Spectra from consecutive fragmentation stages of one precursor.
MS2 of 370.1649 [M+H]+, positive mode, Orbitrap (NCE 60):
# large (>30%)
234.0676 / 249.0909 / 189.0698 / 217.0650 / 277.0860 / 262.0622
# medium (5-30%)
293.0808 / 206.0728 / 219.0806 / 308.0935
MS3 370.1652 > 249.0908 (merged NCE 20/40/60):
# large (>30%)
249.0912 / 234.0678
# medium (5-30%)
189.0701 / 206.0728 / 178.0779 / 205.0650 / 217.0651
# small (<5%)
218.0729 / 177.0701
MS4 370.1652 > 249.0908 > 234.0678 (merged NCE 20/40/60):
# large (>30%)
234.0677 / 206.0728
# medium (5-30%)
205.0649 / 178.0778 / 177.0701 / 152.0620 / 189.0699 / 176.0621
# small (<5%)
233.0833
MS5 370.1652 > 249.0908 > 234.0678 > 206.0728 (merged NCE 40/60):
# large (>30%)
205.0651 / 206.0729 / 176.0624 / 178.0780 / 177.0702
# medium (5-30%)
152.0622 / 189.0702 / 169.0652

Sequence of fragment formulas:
C21H24NO5+ -(C4H11NO3)-> C17H13O2+ -(CH3)-> C16H10O2+ -(CO)-> C15H10O+
Q: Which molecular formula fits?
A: C21H23NO5
Q: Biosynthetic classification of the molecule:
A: Alkaloids / Tyrosine alkaloids
Q: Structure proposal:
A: COc1cc2c(cc1O)C1(OC)Cc3ccc4c(c3C1N(C)CC2)OCO4
Q: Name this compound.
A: Fumaritridine
